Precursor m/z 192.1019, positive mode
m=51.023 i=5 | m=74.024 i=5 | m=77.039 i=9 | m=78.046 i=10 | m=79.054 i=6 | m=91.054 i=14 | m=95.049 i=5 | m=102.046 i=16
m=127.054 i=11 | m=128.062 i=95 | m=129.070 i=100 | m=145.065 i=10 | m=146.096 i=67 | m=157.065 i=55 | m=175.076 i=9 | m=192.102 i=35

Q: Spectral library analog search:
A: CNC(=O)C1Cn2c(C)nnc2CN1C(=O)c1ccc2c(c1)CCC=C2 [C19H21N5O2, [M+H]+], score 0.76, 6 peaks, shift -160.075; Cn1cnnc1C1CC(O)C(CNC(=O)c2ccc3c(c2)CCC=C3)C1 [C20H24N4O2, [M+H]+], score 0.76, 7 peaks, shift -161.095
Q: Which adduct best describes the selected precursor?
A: [M+H]+
Q: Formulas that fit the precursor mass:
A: C11H13NO2 (0.0 ppm), C6H14ClN5 (+4.5 ppm)
Q: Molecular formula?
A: C11H13NO2
Q: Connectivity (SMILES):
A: O=C(O)C1CCC(c2ccccc2)N1
Q: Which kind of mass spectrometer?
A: Orbitrap ID-X, MSn scans merged into one pseudo-MS2
Q: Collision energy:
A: NCE 20/30/40/60 merged
